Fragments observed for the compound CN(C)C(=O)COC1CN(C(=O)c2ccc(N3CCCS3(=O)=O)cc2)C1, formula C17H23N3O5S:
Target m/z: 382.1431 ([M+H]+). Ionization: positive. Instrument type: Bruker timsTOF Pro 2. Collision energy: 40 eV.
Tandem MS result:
abundant: 224.0384 [C10H10NO3S+]
less abundant: 86.0601 [C4H8NO+],132.0448 [C8H6NO+],160.0974,226.0358,279.0806 [C13H15N2O3S+]
low abundance: 104.0712 [C4H10NO2+],223.0541 [C10H11N2O2S+],251.0853 [C12H15N2O2S+],297.0920 [C13H17N2O4S+]
CCS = 193.4
